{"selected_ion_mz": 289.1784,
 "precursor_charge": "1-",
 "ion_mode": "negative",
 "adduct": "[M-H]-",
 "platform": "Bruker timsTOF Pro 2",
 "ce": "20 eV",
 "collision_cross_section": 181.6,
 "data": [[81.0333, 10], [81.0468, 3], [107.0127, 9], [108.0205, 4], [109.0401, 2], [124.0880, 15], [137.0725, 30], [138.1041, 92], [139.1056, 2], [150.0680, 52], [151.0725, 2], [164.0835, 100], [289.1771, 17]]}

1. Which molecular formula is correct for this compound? C14H22N6O
2. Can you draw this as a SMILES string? Cc1nn(C)c(C)c1NC(=O)Nc1cnn(CC(C)C)c1
3. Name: 3-[1-(2-methylpropyl)-1H-pyrazol-4-yl]-1-(1,3,5-trimethyl-1H-pyrazol-4-yl)urea
